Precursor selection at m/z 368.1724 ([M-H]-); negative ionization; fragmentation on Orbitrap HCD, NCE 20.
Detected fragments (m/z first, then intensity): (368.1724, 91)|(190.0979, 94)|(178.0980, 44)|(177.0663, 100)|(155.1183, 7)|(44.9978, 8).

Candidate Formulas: C15H27F3N3O2P (+1.0 ppm), C19H23N5O3 (-1.1 ppm), C10H25FN9O3P (-1.4 ppm), C12H29ClN7O2P (-3.3 ppm); 26 CHNOPSFCl formulas within 5 ppm
Formula: C19H23N5O3
Fragments: 190.0979 C10H12N3O-, 178.0980 C9H12N3O-, 177.0663 C9H9N2O2-
Smiles: Cn1c(C2C(C3CC3)CCN2C(=O)c2cnc3c(c2)CCOC3)n[nH]c1=O
